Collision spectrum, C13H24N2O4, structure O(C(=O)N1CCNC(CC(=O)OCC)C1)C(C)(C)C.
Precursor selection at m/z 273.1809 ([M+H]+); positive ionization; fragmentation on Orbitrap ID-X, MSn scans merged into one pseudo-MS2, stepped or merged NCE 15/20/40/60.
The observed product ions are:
strong (>30%): 56.049 [C3H6N+] 85.076 [C4H9N2+] 173.128 [C8H17N2O2+] 217.118 [C9H17N2O4+]
medium (5-30%): 44.049 [C2H6N+] 57.070 [C4H9+] 83.060 [C4H7N2+] 85.028 [C4H5O2+] 113.060 [C6H9O2+] 129.066 [C5H9N2O2+]
weak (<5%): 68.049 [C4H6N+] 127.086 [C6H11N2O+] 157.097 [C7H13N2O2+]
